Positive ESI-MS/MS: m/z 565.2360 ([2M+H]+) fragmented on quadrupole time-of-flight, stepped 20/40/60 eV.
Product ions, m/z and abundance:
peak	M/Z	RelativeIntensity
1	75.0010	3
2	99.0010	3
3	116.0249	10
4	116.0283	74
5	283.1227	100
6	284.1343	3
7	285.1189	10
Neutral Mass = 282.1150
Formula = C12H18N4O2S
Groups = alcohol, urea
Smiles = Cc1nnc(NC(=O)NC2CC3CC(CO)CC32)s1
